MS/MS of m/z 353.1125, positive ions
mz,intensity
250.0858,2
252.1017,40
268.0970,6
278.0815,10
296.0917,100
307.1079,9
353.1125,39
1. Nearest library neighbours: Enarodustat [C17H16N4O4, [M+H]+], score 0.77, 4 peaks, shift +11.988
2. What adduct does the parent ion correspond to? [M+H]+
3. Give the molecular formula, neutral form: C19H16N2O5
4. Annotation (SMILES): Cc1nc(C(=O)NCC(=O)O)c(O)c2ccc(Oc3ccccc3)cc12
5. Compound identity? Roxadustat
6. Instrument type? Orbitrap ID-X
7. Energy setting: NCE 20
